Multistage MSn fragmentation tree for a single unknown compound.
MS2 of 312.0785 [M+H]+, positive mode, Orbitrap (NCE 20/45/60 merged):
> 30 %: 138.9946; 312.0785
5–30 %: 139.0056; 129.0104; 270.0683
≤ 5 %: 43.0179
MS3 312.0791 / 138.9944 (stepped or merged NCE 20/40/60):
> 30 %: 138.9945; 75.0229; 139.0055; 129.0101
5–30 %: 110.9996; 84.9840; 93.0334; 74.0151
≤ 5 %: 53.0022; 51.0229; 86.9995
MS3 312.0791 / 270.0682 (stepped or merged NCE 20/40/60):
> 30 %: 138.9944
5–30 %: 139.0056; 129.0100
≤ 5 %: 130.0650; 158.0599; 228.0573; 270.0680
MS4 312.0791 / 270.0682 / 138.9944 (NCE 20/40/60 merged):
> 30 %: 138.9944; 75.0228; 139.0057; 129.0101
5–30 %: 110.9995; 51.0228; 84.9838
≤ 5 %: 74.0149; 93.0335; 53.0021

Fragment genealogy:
C18H15ClNO2+, minus C11H11NO gives C7H4ClO+
C18H15ClNO2+, minus C2H2O gives C16H13ClNO+, minus C9H9N gives C7H4ClO+
1. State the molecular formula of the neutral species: C18H14ClNO2
2. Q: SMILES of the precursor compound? Cc1c(C(C)=O)c2ccccn2c1C(=O)c1ccc(Cl)cc1
